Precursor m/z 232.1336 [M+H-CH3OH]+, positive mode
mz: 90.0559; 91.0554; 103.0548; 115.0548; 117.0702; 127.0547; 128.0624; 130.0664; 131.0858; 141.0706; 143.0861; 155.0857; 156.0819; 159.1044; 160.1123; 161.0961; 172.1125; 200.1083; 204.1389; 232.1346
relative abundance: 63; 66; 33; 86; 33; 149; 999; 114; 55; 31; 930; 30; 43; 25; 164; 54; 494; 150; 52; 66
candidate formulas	C8H21N7OS (-1.1 ppm), C15H21NO3 (+1.5 ppm), C13H23F2NS (+2.3 ppm), C8H18FN7O2 (+7.4 ppm); 8 CHNOPSFCl formulas within 10 ppm
formula	C15H21NO3
fragments	172.1125 C12H14N+; 143.0861 C11H11+; 128.0624 C10H8+
diagnostic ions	91.0554 = benzyl/tropylium
smiles	N(C(=O)C(OC)OC)C1c2ccccc2CCC1C
instrument	Bruker timsTOF Pro 2
collision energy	20/40/60 eV combined
ccs	151.2
